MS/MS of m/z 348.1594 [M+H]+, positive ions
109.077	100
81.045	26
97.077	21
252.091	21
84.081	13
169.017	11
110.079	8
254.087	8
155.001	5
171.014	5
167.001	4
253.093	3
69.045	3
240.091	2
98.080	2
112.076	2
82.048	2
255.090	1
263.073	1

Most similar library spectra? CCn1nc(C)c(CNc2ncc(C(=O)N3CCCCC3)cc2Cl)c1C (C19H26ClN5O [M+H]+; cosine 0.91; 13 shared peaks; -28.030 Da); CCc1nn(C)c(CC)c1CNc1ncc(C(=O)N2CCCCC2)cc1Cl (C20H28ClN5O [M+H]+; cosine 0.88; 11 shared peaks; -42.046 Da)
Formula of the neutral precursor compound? C17H22ClN5O
Major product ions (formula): 109.077 C6H9N2+, 97.077 C5H9N2+, 81.045 C4H5N2+
Any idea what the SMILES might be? CCn1cc(CNc2ncc(C(=O)N3CCCCC3)cc2Cl)cn1
Name: 3-chloro-N-[(1-ethyl-1H-pyrazol-4-yl)methyl]-5-(piperidine-1-carbonyl)pyridin-2-amine
MS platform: Bruker timsTOF Pro 2
Collision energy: 40 eV
Collision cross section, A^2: 193.7
